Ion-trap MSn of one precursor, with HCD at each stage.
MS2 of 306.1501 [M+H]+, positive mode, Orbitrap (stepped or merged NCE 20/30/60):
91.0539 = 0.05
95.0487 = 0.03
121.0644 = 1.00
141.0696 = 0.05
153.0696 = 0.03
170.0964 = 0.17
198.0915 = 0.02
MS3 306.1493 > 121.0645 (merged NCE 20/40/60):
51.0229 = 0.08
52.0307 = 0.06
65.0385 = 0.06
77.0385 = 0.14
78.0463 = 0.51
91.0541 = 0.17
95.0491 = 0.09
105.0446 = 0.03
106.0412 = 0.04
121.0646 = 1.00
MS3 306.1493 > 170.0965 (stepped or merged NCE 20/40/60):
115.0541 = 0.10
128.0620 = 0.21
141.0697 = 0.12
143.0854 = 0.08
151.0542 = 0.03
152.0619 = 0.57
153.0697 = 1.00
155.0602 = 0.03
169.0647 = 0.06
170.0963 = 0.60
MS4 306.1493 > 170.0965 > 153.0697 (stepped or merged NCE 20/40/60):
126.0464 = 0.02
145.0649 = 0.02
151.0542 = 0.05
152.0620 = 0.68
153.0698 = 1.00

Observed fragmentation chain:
C20H20NO2+ -(C12H11NO)-> C8H9O+
C20H20NO2+ -(C8H8O2)-> C12H12N+ -(H3N)-> C12H9+
Q: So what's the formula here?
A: C20H19NO2
Q: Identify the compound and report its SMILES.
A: COc1ccc(CNC(=O)Cc2cccc3ccccc23)cc1
